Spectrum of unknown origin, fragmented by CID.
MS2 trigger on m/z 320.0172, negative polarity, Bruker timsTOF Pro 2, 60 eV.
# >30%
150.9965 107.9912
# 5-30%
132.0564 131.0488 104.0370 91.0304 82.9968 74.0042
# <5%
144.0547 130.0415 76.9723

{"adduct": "[M-H]-", "fragments": "150.9965 C6H3N2OS-; 132.0564 C7H6N3-; 107.9912 C5H2NS-; 82.9968 C4H3S-", "formula": "C13H11N3O3S2", "smiles": "CS(=O)(=O)Nc1cccc(-c2noc(-c3ccsc3)n2)c1"}
